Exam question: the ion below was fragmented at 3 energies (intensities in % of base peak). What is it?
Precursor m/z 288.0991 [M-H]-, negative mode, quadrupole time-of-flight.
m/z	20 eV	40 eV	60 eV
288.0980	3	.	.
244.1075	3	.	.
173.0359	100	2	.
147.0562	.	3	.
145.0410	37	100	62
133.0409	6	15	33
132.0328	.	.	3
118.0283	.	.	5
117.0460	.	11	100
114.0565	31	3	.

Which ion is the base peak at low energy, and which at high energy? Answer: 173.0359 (C9H5N2O2-) and 117.0460 (C7H5N2-), respectively.
Fragment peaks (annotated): 173.0359 C9H5N2O2-; 145.0410 C8H5N2O-; 133.0409 C7H5N2O-; 117.0460 C7H5N2-; 114.0565 C5H8NO2-. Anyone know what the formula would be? C14H15N3O4. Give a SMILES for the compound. O=C(O)CN(C(=O)Cn1c(=O)[nH]c2ccccc21)C1CC1.
